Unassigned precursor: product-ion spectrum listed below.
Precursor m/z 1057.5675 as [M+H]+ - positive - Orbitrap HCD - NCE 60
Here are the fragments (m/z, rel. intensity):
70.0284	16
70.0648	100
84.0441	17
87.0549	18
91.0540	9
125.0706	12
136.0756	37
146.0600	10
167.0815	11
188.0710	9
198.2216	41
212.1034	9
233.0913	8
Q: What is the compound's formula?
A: C49H76N12O14
Q: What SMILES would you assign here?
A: CC(C)CCCCCCCCCC1CC(=O)NC(CC(N)=O)C(=O)NC(Cc2ccc(O)cc2)C(=O)NC(CC(N)=O)C(=O)NC(CCC(N)=O)C(=O)N2CCCC2C(=O)NC(CC(N)=O)C(=O)NC(CO)C(=O)N1
Q: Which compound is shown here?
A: Iturin A4
